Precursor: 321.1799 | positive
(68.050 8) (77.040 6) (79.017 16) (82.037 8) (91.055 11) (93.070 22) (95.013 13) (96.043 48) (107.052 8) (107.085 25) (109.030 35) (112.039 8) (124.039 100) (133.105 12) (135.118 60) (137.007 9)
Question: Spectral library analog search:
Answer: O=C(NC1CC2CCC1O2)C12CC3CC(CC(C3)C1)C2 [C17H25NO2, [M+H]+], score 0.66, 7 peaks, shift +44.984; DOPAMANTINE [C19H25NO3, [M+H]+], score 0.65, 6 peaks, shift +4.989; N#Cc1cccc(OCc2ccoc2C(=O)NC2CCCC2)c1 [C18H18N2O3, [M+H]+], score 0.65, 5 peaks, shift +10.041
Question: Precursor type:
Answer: [M+H]+
Question: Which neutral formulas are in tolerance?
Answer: C12H25ClN6O2 (-0.4 ppm), C17H27ClF2O (+2.4 ppm), C17H24N2O4 (-3.1 ppm), C12H24N4O6 (+9.5 ppm); 27 CHNOPSFCl formulas within 10 ppm
Question: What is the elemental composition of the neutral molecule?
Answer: C17H24N2O4
Question: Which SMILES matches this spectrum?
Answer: NC(=O)c1ccc(CNC(=O)C2CC(O)(C3CCCCC3)C2)o1
Question: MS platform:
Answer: Bruker timsTOF Pro 2
Question: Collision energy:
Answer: 40 eV
Question: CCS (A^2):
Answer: 172.9
